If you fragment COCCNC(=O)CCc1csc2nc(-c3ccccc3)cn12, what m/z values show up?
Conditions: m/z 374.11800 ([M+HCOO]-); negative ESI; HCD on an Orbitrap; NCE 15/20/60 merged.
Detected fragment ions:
strong (>30%): 44.99773
medium (5-30%): 328.11236 [C17H18N3O2S-] 175.03312
weak (<5%): 174.02548
